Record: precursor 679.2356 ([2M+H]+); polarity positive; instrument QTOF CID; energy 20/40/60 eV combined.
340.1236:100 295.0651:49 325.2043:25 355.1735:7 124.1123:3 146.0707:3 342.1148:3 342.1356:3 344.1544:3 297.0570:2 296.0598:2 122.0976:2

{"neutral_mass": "339.1154", "formula": "C17H17N5OS", "precursor_ion": "C34H35N10O2S2+", "fragments": "340.1236 C17H18N5OS+; 295.0651 C15H11N4OS+", "groups": "amide, tertiary amine, benzene ring, thiazole", "smiles": "CN(C)Cc1cccc(NC(=O)c2csc(-c3cnccn3)n2)c1"}
